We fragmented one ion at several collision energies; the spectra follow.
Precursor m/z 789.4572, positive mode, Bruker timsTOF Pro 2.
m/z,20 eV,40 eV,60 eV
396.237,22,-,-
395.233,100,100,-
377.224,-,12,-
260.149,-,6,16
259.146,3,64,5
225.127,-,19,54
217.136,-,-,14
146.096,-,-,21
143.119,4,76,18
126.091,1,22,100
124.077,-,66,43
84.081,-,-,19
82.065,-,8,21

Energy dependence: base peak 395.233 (C24H31N2O3+) at low CE -> 126.091 (C7H12NO+) at high CE.
Adduct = [2M+H]+
Formula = C24H30N2O3
Smiles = CC(=O)N1CCC(NC(=O)C(Oc2cccc(C(C)C)c2)c2ccccc2)CC1
Name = N-(1-acetylpiperidin-4-yl)-2-phenyl-2-[3-(propan-2-yl)phenoxy]acetamide
